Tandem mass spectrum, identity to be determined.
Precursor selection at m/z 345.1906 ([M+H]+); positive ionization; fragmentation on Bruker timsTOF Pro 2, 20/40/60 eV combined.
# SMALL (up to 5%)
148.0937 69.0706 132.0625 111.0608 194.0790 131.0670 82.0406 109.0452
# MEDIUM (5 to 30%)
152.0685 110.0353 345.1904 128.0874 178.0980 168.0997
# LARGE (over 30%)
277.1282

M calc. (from [M+H]+): 345.1906 - 1.0073 = 344.1833 Da
Even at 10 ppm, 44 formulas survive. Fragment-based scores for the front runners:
C17H28O7 -0.5 ppm, 64%
C12H25N8O2P -1.4 ppm, 86%
C16H23F3N4O +2.7 ppm, 100%
C14H20N10O +3.4 ppm, 89%
A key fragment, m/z 128.0874, matches C7H11FN+ derived from C16H23F3N4O and has no counterpart in C14H20N10O.
Fragment-based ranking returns C16H23F3N4O; error = +2.7 ppm, RDBE = 6.
Major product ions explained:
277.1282 C11H16F3N4O+, loss of C5H8
178.0980 C9H12N3O+, loss of C7H12F3N
168.0997 C7H13F3N+, loss of C9H11N3O
152.0685 C6H9F3N+, loss of C10H15N3O
148.0937 C7H12F2N+, loss of C9H12FN3O
128.0874 C7H11FN+, loss of C9H13F2N3O
110.0353 C4H4N3O+, loss of C12H20F3N
Fragment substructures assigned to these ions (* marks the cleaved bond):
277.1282 *n1cc(NC(=O)N2CCC(C(F)(F)F)C2(C)C)cn1
178.0980 *C(=O)Nc1cnn(C(C)C2CC2)c1
168.0997 *N1CCC(C(F)(F)F)C1(C)C
110.0353 *C(=O)Nc1cnn(*)c1
Best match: C1CC1C(C)n1cc(NC(=O)N2CCC(C(F)(F)F)C2(C)C)cn1 [C16H23F3N4O]
